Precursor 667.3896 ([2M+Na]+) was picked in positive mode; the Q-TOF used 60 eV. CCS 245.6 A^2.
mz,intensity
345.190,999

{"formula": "C16H26N4O3", "precursor_ion": "C32H52N8NaO6+"}
